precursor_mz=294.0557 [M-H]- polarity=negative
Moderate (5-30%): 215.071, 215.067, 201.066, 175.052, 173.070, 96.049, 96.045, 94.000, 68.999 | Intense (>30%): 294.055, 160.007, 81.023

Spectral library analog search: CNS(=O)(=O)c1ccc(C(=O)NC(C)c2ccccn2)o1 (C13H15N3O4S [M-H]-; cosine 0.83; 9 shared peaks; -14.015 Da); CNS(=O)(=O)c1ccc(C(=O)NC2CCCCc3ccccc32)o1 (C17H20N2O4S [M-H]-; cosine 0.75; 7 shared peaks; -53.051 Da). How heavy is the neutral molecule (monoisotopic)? 295.0627. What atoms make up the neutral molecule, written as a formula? C12H13N3O4S. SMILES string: CNS(=O)(=O)c1ccc(C(=O)NCc2ccccn2)o1. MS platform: Bruker timsTOF Pro 2. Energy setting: 20/40/60 eV combined. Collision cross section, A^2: 172.4.
